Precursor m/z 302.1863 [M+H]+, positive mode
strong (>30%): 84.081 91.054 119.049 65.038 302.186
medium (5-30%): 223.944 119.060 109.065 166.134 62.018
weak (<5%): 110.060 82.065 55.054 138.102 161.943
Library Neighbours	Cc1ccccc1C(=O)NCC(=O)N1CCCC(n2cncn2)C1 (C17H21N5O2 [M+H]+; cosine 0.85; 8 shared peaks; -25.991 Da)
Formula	C17H23N3O2
Smiles	Cc1ccc(C(=O)N2CCN(C(=O)CN3CCCC3)C2)cc1
Instrument	Orbitrap ID-X, MSn scans merged into one pseudo-MS2
Collision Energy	NCE 20/30/40/60 merged
